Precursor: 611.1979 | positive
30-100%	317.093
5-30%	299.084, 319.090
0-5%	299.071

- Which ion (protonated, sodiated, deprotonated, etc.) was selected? [2M+Na]+
- What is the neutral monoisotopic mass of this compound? 294.1038
- What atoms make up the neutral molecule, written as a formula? C14H18N2O3S
- Formula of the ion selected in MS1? C28H36N4NaO6S2+
- What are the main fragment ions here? 317.093 C14H18N2NaO3S+
- Instrument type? Bruker timsTOF Pro 2
- Collision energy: 40 eV
- CCS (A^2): 254.5
